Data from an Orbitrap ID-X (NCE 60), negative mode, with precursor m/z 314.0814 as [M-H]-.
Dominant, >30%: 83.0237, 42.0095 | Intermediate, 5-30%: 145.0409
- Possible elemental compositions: C10H19F2N3O2S2 (0.0 ppm), C15H14ClN5O (0.0 ppm), C11H19ClFNO6 (+0.6 ppm), C8H13F4N7S (-0.8 ppm), C10H19FNO7P (+1.1 ppm); 27 CHNOPSFCl formulas within 5 ppm
- Proposed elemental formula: C15H14ClN5O
- Assign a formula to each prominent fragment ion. 83.0237 CHN5-
- List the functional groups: benzene ring, aryl chloride
- Structure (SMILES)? Clc1ccc(COc2ccc(CNc3nn[nH]n3)cc2)cc1
